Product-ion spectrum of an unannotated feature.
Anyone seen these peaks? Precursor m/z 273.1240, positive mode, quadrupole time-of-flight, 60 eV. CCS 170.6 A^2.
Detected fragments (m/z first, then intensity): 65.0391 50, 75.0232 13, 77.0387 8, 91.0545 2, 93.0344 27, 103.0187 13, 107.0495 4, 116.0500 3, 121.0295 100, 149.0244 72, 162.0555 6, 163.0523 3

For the [M+H]+ case the neutral comes to 273.1240 - 1.0073 = 272.1167 Da.
Entry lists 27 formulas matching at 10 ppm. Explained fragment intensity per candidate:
C8H16N8OS -0.2 ppm, 100%
C15H16N2O3 +2.3 ppm, 100%
C10H17ClN6O +5.5 ppm, 95%
C9H17N6O2P +6.1 ppm, 100%
C8H13FN8O2 +8.0 ppm, 100%
Fragment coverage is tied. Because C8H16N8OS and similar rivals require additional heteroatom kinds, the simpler C15H16N2O3 is chosen (+2.3 ppm; RDBE 9).
Diagnostic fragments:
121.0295 C7H5O2+, loss of C8H12N2O
107.0495 C7H7O+, loss of C8H10N2O2
103.0187 C7H3O+, loss of C8H14N2O2
93.0344 C6H5O+, loss of C9H12N2O2
77.0387 C6H5+, loss of C9H12N2O3; phenyl
75.0232 C6H3+, loss of C9H14N2O3
65.0391 C5H5+, loss of C10H12N2O3
Explained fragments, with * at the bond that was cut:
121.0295 *OC(=O)c1ccc(*)cc1
107.0495 *C(=O)c1ccc(*)cc1
103.0187 *C(=O)c1ccc(*)cc1
77.0387 *c1ccc(*)cc1
In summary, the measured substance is C=C(C)CCOC(=O)c1ccc(-c2nnc(C)o2)cc1, of composition C15H16N2O3.
